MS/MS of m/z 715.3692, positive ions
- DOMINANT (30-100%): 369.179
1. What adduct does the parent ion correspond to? [2M+Na]+
2. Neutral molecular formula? C19H26N2O4
3. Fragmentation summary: 369.179 C19H26N2NaO4+
4. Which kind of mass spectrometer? Bruker timsTOF Pro 2
5. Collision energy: 60 eV
6. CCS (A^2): 258.0
